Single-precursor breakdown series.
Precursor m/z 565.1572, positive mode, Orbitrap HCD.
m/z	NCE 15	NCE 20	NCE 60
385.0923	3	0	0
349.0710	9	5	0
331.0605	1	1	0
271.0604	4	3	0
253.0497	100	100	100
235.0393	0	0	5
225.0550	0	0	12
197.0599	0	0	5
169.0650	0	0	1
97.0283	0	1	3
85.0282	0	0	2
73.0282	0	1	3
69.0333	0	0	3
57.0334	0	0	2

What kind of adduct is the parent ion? [M+H]+
Interpreted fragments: 253.0497 C15H9O4+, 225.0550 C14H9O3+
What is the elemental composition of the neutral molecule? C26H28O14
What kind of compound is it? Benzenoids > Anthracenes > Anthraquinones
Natural-product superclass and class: Polyketides > Polycyclic aromatic polyketides
Top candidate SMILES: O=C1c2ccccc2C(=O)c2c1cc(OC1OC(COC3OCC(O)C(O)C3O)C(O)C(O)C1O)c(CO)c2O
Compound: Lucidin-3-O-primveroside
